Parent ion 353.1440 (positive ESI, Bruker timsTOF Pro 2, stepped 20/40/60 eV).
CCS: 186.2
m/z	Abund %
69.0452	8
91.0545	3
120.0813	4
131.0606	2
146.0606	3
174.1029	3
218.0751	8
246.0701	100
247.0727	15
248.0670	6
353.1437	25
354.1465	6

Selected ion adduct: [M+H]+. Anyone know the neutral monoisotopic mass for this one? 352.1358. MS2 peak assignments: 246.0701 C12H12N3OS+; 218.0751 C11H12N3S+; 120.0813 C8H10N+. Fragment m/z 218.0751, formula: C11H12N3S+. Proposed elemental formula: C19H20N4OS. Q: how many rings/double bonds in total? 12. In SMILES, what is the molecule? Cc1cccc(-n2c(C)nnc2SCC(=O)N(C)c2ccccc2)c1.
